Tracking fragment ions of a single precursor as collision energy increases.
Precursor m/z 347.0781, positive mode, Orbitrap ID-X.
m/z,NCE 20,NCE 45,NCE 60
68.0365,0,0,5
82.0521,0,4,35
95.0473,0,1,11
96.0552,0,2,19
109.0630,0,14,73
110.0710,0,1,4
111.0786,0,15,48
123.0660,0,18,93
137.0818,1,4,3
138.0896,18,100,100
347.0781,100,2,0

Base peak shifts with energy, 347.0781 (C13H14F3N4O2S+) first, then 138.0896 (C6H10N4+) at the top of the ramp.
Question: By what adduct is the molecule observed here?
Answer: [M+H]+
Question: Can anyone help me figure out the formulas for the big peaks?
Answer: 138.0896 C6H10N4+, 123.0660 C5H7N4+, 109.0630 C5H7N3+, 96.0552 C4H6N3+, 95.0473 C4H5N3+
Question: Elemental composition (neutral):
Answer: C13H13F3N4O2S
Question: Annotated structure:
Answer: CN(C)c1ncc(NS(=O)(=O)c2cccc(C(F)(F)F)c2)cn1
